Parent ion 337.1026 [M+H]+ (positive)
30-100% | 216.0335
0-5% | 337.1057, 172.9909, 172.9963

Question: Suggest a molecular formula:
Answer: C13H18F2N2O4S
Question: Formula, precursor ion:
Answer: C13H19F2N2O4S+
Question: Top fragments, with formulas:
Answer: 216.0335 C8H10NO4S+, 172.9909 C6H5O4S+
Question: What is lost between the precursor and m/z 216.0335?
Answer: C5H9F2N
Question: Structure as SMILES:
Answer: CN(C)S(=O)(=O)c1cc(C(=O)N(CC(F)F)C2CC2)oc1C
Question: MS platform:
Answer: Bruker timsTOF Pro 2
Question: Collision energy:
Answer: 20/40/60 eV combined
Question: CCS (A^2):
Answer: 173.9
